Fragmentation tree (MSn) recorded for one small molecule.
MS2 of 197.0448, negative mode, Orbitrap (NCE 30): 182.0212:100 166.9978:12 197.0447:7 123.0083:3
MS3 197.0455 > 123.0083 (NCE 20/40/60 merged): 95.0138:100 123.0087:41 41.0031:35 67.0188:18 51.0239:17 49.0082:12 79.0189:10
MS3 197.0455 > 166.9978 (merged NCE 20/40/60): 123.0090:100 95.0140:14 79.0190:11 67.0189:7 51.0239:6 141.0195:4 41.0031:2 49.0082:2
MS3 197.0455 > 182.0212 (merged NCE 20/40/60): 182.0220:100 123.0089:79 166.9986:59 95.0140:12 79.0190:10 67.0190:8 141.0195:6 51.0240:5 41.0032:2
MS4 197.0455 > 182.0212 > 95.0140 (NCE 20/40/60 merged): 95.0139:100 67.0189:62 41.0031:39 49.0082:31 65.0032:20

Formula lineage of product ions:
C9H9O5- -(C3H6O2)-> C6H3O3-
C9H9O5- -(C2H6)-> C7H3O5-
C9H9O5- -(CH3)-> C8H6O5- -(C3H3O3)-> C5H3O2-
Adduct	[M-H]-
Formula	C9H10O5
Class	Benzene and substituted derivatives
Np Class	Shikimates and Phenylpropanoids; Phenolic acids (C6-C1); Simple phenolic acids
Smiles	COC(=O)c1cc(O)c(O)c(OC)c1
Name	m3OMG
